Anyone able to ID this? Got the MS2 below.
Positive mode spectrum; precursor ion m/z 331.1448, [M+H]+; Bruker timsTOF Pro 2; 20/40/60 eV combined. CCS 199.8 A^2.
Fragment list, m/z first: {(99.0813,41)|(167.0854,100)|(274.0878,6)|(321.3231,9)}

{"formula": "C18H19FN2O3", "groups": "amide; benzene ring; aryl fluoride", "smiles": "O=C(NC1CCCOc2c(F)cccc21)c1noc2c1CCCC2", "name": "N-(9-fluoro-2,3,4,5-tetrahydro-1-benzoxepin-5-yl)-4,5,6,7-tetrahydro-1,2-benzoxazole-3-carboxamide"}
